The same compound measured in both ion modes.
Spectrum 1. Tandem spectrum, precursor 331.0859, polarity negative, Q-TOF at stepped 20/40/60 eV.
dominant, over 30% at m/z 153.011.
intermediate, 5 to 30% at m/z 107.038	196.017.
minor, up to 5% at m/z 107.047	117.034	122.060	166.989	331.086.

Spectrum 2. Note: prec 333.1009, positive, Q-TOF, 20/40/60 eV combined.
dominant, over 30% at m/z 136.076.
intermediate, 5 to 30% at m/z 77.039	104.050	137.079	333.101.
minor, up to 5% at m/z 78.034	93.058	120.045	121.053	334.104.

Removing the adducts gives 332.0932 from 331.0859 as [M-H]-, 332.0936 from 333.1009 as [M+H]+.
formula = C17H17ClN2O3
fragments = from the [M-H]- precursor, 196.017 C9H7ClNO2-, 153.011 C8H6ClO-, 122.060 C7H8NO-, 117.034 C8H5O-
smiles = O1CC(C(=O)NCCc2ccnc(OC)c2)c2cc(Cl)ccc21
